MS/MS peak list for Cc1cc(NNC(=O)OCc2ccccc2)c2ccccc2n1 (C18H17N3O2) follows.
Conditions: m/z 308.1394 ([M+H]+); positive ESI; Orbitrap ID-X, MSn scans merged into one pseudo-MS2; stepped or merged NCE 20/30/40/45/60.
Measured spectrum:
- high (above 30% of base peak): 65.0385	91.0541	143.0729	172.0870	173.0949	264.1497	292.1081	308.1395
